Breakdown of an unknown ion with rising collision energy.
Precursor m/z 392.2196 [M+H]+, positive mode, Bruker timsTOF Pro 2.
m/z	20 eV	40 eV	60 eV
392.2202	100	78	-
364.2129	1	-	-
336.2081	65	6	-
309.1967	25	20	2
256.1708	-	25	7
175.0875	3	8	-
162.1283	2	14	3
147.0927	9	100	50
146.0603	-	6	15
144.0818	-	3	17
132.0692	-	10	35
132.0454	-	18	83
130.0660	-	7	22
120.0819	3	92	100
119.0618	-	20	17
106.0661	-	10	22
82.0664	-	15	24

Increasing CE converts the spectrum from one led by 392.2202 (C21H26N7O+) to one led by 120.0819 (C8H10N+).
{"fragments": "256.1708 C17H22NO+; 162.1283 C11H16N+; 147.0927 C9H11N2+; 146.0603 C9H8NO+; 144.0818 C10H10N+; 132.0692 C8H8N2+; 132.0454 C8H6NO+; 130.0660 C9H8N+", "formula": "C21H25N7O", "smiles": "O=C(C1CCN(c2ccc3nnnn3n2)CC1)N1CCCCCc2ccccc21"}
